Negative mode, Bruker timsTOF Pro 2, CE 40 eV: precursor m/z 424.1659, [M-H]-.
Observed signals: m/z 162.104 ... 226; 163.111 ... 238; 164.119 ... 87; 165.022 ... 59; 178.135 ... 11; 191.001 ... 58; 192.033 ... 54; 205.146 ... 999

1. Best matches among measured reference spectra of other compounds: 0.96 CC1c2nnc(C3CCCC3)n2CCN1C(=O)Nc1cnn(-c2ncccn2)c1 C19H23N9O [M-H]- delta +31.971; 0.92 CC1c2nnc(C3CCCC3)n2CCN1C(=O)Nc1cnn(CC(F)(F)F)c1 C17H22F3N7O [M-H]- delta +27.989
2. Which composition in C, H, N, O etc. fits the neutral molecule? C21H24ClN7O
3. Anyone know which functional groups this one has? urea; benzene ring; pyrazole; aryl chloride
4. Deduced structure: CC1c2nnc(C3CCCC3)n2CCN1C(=O)Nc1cnn(-c2ccccc2Cl)c1
